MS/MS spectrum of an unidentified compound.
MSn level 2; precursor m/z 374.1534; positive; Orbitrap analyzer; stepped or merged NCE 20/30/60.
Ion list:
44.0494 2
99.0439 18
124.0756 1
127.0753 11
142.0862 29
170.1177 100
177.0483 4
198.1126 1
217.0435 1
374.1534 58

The [M+H]+ assignment implies a neutral mass of 374.1534 - 1.0073 = 373.1461 Da.
Taking C19H23N3O3S from the 44 candidates at 5 ppm (+0.3 ppm error, RDBE 10).
Major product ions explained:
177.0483 C9H9N2S+, loss of C10H15NO3
170.1177 C9H16NO2+, loss of C10H8N2OS
142.0862 C7H12NO2+, loss of C12H12N2OS
127.0753 C7H11O2+, loss of C12H13N3OS
99.0439 C5H7O2+, loss of C14H17N3OS
Possible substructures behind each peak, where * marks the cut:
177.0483 *Nc1nc(-c2ccccc2)cs1
170.1177 *CN1CCCC(C(=O)OCC)C1
Compound: CCOC(=O)C1CCCN(CC(=O)Nc2nc(-c3ccccc3)cs2)C1; Formula: C19H23N3O3S
